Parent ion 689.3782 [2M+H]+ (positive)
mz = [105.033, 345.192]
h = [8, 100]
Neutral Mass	344.1848
Formula	C18H24N4O3
Fragments	345.192 C18H25N4O3+, 105.033 C7H5O+
Diagnostic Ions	105.033 = benzoyl
Smiles	O=C(C(=O)N1CCN(C(=O)c2ccccc2)CC1)N1CCCNCC1
Instrument	Bruker timsTOF Pro 2
Collision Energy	40 eV
Ccs	278.3
